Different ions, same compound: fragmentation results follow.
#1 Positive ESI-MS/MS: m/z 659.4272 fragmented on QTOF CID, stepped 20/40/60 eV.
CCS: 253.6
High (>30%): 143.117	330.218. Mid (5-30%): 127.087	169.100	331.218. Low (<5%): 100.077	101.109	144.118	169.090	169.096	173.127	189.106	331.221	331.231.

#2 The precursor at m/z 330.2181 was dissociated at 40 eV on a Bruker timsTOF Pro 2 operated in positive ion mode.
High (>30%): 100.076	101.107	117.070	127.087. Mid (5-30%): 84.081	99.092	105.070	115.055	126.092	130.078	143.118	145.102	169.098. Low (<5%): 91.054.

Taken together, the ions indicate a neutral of 329.2100 from 659.4272 as [2M+H]+, 329.2108 from 330.2181 as [M+H]+.
FORMULA	C19H27N3O2
FRAGMENTS	from the [M+H]+ precursor, 143.118 C7H15N2O+; 127.087 C6H11N2O+; 117.070 C9H9+; 101.107 C5H13N2+; 100.076 C5H10NO+
SMILES	CC(=O)N1CCCN(C(=O)NCC2(c3ccccc3C)CC2)CC1
NAME	4-acetyl-N-{[1-(2-methylphenyl)cyclopropyl]methyl}-1,4-diazepane-1-carboxamide
